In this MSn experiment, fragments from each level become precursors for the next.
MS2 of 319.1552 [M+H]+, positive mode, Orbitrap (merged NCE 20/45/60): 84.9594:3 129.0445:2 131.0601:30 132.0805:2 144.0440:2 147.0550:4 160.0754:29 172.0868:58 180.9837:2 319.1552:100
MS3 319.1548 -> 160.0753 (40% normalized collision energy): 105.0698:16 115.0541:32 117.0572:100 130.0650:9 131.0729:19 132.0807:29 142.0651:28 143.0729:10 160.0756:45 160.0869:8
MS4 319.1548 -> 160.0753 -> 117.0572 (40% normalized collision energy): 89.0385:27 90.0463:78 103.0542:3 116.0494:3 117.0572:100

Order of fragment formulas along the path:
C19H19N4O+ -(C9H9N3)-> C10H10NO+ -(C2H3O)-> C8H7N+
{"formula": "C19H18N4O", "smiles": "O=c1cccc2n1CC1CC2CN(c2cnc3ccccc3n2)C1"}
